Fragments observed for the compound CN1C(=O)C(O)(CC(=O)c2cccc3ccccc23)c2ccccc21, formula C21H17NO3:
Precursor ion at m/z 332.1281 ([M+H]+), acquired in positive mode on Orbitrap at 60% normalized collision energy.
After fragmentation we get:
            mass    intensity (%)              Ion
         103.054                3            C8H7+
         117.070                2
         127.054                8           C10H7+
         145.065               63          C10H9O+
         155.049              100          C11H7O+
         162.055                3         C9H8NO2+
